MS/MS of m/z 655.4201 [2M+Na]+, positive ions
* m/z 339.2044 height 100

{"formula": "C19H28N2O2", "fragments": "339.2044 C19H28N2NaO2+", "rdbe": "7", "instrument": "Bruker timsTOF Pro 2", "collision_energy": "40 eV", "ccs": "255.6"}
